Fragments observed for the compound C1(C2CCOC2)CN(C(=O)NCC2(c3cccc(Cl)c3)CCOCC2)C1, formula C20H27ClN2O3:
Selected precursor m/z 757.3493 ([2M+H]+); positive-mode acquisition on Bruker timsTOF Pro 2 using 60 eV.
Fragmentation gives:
81.070 (8, C6H9+), 93.071 (7, C7H9+), 110.098 (5, C7H12N+), 111.081 (7, C7H11O+), 128.107 (100, C7H14NO+), 154.086 (29, C8H12NO2+), 191.061 (14, C12H12Cl+)
